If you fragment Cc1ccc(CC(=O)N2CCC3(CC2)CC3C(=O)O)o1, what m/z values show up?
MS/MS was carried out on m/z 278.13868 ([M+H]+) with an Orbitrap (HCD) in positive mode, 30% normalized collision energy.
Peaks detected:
    138.09114 | 100 [C8H12NO+]
    95.04884 | 49 [C6H7O+]
    152.07047 | 31 [C8H10NO2+]
    109.06454 | 26 [C7H9O+]
    123.04380 | 23 [C7H7O2+]
    156.10169 | 20 [C8H14NO2+]
    136.07556 | 15 [C8H10NO+]
    110.09615 | 12 [C7H12N+]
    93.06960 | 9 [C7H9+]
    121.06458 | 9 [C8H9O+]
    164.07051 | 6 [C9H10NO2+]
    260.12854 | 6 [C15H18NO3+]
    135.04381 | 4 [C8H7O2+]
    120.08053 | 2 [C8H10N+]
    182.08119 | 2 [C9H12NO3+]
    278.13971 | 2
